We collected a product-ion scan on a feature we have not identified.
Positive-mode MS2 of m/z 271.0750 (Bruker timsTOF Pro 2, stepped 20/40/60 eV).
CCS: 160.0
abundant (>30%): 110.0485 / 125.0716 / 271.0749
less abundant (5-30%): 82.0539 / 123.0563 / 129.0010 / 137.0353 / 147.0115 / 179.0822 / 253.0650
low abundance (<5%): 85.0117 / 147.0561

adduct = [M+H]+
neutral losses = H2O (water) to 253.0650
formula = C11H14N2O4S
name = N-(2-methoxypyridin-3-yl)-1,1-dioxo-1lambda6-thiolane-3-carboxamide
smiles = COc1ncccc1NC(=O)C1CCS(=O)(=O)C1
